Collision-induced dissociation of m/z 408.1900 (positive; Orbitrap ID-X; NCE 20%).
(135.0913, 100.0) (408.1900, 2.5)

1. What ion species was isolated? [M+H]+
2. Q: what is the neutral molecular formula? C21H24F3N3O2
3. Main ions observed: 135.0913 C8H11N2+
4. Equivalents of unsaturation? 10
5. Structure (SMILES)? Cn1nc(CN(C(=O)c2ccc(OC(F)(F)F)cc2)C2CCCC2)cc1C1CC1
